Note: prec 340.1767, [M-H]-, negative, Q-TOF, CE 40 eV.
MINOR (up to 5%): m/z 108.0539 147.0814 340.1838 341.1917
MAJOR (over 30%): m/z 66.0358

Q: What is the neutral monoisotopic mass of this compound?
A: 341.1852
Q: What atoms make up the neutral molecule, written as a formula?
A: C18H23N5O2
Q: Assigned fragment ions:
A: 66.0358 C4H4N-
Q: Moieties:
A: amide, lactam, imidazole
Q: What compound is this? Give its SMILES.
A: Cn1ccnc1C1C(CNC(=O)c2cc[nH]c2)CCC(=O)N1C1CC1
